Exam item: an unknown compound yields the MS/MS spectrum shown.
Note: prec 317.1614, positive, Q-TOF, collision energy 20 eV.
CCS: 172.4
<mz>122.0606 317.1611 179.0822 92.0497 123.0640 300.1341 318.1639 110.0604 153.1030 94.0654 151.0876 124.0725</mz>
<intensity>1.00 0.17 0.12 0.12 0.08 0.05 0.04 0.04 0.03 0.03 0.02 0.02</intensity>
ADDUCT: [M+H]+
FORMULA: C16H20N4O3
SMILES: COc1ncccc1CNC(=O)N1CCCC1c1cc(C)no1
